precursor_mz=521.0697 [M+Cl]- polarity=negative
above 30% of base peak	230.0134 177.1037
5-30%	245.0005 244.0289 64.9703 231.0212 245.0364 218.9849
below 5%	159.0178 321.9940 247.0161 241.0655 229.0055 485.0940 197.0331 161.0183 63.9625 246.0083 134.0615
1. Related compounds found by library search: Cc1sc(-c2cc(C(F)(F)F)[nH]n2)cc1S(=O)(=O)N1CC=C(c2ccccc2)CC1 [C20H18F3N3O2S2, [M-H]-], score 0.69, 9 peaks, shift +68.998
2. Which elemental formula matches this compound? C20H21F3N4O3S2
3. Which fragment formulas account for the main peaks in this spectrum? 321.9940 C10H7F3N3O2S2-; 241.0655 C10H13N2O3S-; 177.1037 C10H13N2O-; 64.9703 HO2S-
4. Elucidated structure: C(F)(F)(F)c1cc(-c2cc(S(=O)(=O)N3CCN(c4cccc(OC)c4)CC3)c(C)s2)n[nH]1
5. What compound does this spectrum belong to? 1-(3-METHOXYPHENYL)-4-({2-METHYL-5-[5-(TRIFLUOROMETHYL)-1H-PYRAZOL-3-YL]THIOPHEN-3-YL}SULFONYL)PIPERAZINE
6. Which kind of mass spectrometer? Orbitrap ID-X
7. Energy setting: NCE 60%
